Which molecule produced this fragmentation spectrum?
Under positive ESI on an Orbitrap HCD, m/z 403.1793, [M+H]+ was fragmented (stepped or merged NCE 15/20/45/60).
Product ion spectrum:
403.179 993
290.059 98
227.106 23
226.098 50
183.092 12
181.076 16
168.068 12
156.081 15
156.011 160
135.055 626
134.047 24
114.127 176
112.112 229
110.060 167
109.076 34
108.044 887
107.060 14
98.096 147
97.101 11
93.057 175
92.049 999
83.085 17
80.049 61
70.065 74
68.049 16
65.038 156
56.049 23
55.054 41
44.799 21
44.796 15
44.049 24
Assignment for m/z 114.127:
C7H16N+
Seeing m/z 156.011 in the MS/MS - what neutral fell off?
C14H21N3O
Q: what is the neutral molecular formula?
C20H26N4O3S
What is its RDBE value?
10
Inferred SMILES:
C1(C)CC(C)CN(S(=O)(=O)c2ccc(NC(=O)NCc3cccnc3)cc2)C1
